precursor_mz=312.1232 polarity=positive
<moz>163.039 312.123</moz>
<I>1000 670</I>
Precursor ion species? [M+H-H2O]+
Neutral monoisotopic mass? 329.1263
MolecularFormula: C18H19NO5
Molecular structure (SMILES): O=C(NCC1(O)CCCc2occc21)c1cccc2c1OCCO2
Instrument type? Orbitrap ID-X
Collision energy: NCE 20%
